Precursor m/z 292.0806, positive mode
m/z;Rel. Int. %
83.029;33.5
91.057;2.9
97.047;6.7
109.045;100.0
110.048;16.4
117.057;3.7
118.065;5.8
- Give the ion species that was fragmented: [M+H-NH3]+
- Which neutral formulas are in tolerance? C15H14F6 (-0.3 ppm), C11H20ClF3O4 (-1.1 ppm), C15H17FN2O2S (+1.3 ppm), C8H17F4N4O2P (-8.6 ppm); 53 CHNOPSFCl formulas within 10 ppm
- Based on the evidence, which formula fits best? C15H17FN2O2S
- What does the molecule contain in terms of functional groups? primary amine; sulfonamide; benzene ring; aryl fluoride
- Structure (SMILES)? Cc1c(F)cccc1S(=O)(=O)NCC(N)c1ccccc1
- MS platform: Bruker timsTOF Pro 2
- CE: 60 eV
- CCS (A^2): 160.7
